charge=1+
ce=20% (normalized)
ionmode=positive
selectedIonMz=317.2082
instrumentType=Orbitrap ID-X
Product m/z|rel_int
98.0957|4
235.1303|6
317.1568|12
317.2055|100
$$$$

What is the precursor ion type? [M+H]+. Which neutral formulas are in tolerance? C16H24N6O (-0.7 ppm), C18H27F3O (-1.5 ppm), C21H26F2 (+2.1 ppm); 8 CHNOPSFCl formulas within 5 ppm. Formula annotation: C16H24N6O. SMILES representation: C1CCCN(c2nc3nonc3nc2N2CCCCCC2)CC1.
